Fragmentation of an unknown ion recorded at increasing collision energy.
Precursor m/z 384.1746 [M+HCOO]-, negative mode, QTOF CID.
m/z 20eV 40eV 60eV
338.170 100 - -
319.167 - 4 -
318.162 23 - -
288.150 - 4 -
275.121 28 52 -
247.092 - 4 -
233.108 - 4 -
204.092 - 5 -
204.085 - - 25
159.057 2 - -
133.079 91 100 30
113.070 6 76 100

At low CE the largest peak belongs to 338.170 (C17H22F2N3O2-); by high CE, 113.070 (C5H9N2O-) is largest.
Q: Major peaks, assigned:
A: 338.170 C17H22F2N3O2-, 318.162 C17H21FN3O2-, 133.079 C5H10FN2O-, 113.070 C5H9N2O-
Q: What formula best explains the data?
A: C17H23F2N3O2
Q: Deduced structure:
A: CC(NC(=O)NCC1(c2ccc(F)cc2)CCC1)C(=O)NCCF
Q: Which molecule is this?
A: N-(2-fluoroethyl)-2-[({[1-(4-fluorophenyl)cyclobutyl]methyl}carbamoyl)amino]propanamide
